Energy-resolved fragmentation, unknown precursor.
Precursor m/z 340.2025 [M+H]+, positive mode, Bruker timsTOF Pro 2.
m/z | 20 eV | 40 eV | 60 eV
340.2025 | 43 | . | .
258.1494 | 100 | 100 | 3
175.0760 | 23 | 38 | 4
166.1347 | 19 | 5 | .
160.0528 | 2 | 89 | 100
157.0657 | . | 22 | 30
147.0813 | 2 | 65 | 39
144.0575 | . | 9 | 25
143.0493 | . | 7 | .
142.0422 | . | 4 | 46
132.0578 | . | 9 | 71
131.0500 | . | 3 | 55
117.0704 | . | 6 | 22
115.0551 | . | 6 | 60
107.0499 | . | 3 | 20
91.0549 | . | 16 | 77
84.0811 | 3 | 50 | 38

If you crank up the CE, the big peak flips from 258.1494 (C16H20NO2+) to 160.0528 (C8H6N3O+).
- Peak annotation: 258.1494 C16H20NO2+; 175.0760 C11H11O2+; 166.1347 C9H16N3+; 160.0528 C8H6N3O+; 157.0657 C11H9O+; 147.0813 C10H11O+; 144.0575 C8H6N3+; 142.0422 C8H4N3+
- So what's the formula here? C20H25N3O2
- Structure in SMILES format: COc1ccc(C2CC2C(=O)N2CCCC2Cn2cc(C)cn2)cc1
- Name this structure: 1-({1-[2-(4-methoxyphenyl)cyclopropanecarbonyl]pyrrolidin-2-yl}methyl)-4-methyl-1H-pyrazole
